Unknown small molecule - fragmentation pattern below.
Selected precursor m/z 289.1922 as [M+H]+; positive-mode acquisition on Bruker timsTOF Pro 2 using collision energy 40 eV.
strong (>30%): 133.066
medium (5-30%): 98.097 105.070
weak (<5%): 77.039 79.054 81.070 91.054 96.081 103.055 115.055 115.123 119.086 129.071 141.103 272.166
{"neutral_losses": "H3N (ammonia) to 272.166", "formula": "C17H24N2O2", "rdbe": "7", "groups": "amide; primary amine; benzene ring; piperidine", "smiles": "c12ccccc1CCOC2CC(=O)N1CCCCC1CN", "name": "1-[2-(aminomethyl)piperidin-1-yl]-2-(3,4-dihydro-1H-2-benzopyran-1-yl)ethan-1-one"}
